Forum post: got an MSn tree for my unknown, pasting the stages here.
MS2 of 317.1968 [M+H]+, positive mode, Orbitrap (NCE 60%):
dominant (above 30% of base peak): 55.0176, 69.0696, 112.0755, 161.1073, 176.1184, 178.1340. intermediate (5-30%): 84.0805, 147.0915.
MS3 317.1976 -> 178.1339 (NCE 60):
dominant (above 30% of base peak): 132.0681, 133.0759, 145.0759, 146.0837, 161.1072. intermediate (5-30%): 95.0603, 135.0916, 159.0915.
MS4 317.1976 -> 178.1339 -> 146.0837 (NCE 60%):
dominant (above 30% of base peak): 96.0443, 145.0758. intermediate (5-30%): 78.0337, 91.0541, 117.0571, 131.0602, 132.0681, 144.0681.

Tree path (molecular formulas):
C17H25N4O2+ -(C7H9NO2)-> C10H16N3+ -(CH6N)-> C9H10N2+
{"formula": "C17H24N4O2", "smiles": "Cc1ccnc(C2CCN(C(=O)C3(C)CCC(=O)NC3)CC2)n1"}
